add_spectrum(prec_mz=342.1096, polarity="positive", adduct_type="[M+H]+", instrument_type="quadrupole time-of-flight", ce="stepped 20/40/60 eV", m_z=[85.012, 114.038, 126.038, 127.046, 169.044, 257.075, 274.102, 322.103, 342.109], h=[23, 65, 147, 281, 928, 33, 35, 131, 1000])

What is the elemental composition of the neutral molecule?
C15H17F2N3O2S
What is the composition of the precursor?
C15H18F2N3O2S+
Mass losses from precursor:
FH (hydrogen fluoride) to 322.103
What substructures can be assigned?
urea; benzene ring; thiazole
Identified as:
1-{[3-(difluoromethoxy)phenyl]methyl}-3-[(2,4-dimethyl-1,3-thiazol-5-yl)methyl]urea
Best-matching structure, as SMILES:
Cc1nc(C)c(CNC(=O)NCc2cccc(OC(F)F)c2)s1
